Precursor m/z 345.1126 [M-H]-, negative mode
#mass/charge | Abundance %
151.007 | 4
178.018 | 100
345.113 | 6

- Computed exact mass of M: 346.1197
- Which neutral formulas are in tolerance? C17H19ClN4O2 (+0.6 ppm), C13H24ClFO7 (+1.2 ppm), C23H19FS (+2.1 ppm); 88 CHNOPSFCl formulas within 10 ppm
- Formula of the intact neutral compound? C17H19ClN4O2
- MS2 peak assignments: 178.018 C8H5ClN3-
- Which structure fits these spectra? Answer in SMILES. Clc1cnc2nc(NC(=O)C(C)NC(=O)C3CCCC3)ccc2c1
- Which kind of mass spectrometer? Bruker timsTOF Pro 2
- CE: 20/40/60 eV combined
- CCS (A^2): 190.0
